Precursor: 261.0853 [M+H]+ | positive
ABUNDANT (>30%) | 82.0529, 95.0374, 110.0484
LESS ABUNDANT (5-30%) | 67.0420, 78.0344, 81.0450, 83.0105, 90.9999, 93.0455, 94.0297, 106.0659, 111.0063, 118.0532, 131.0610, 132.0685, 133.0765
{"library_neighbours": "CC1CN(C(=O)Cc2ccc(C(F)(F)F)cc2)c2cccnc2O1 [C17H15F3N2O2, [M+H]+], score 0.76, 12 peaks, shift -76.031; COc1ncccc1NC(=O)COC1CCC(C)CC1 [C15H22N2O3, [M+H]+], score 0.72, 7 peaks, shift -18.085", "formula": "C11H11F3N2O2", "fragments": "82.0529 C4H6N2+, 81.0450 C4H5N2+, 78.0344 C5H4N+", "rdbe": "6", "groups": "amide, pyridine, trifluoromethyl", "smiles": "C(=O)(CC(F)(F)F)N1CC(C)Oc2ncccc21", "instrument": "Bruker timsTOF Pro 2", "collision_energy": "60 eV", "ccs": "149.2"}
